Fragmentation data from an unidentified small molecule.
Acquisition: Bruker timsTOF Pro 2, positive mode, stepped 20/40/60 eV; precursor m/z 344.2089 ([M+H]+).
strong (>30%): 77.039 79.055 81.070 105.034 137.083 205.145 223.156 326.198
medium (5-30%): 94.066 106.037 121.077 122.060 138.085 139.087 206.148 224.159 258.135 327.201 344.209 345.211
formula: C18H25N5O2
groups: amide, alcohol, benzene ring
smiles: CC(C)(O)CCn1nnc(C2(NC(=O)c3ccccc3)CCCC2)n1
